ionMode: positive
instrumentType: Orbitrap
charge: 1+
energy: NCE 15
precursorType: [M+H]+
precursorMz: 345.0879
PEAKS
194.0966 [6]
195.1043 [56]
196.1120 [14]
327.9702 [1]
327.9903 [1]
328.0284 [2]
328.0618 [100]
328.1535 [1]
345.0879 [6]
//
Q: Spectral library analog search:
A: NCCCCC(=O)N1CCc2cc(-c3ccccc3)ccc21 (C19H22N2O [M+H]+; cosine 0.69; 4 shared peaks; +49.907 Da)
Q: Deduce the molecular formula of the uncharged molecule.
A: C15H15F3N2O2S
Q: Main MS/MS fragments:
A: 328.0618 C15H13F3NO2S+; 196.1120 C14H14N+; 195.1043 C14H13N+; 194.0966 C14H12N+
Q: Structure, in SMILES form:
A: NC(c1ccccc1)C(NS(=O)(=O)C(F)(F)F)c1ccccc1
